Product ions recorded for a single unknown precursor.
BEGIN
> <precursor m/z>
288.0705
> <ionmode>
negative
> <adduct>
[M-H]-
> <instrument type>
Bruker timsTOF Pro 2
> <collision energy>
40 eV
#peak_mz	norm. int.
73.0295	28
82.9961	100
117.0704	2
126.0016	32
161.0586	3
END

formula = C15H15NO3S
groups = carboxylic acid, amide, benzene ring, thiophene
smiles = c1cccc(C(NC(=O)c2cccs2)C(C)C(=O)O)c1
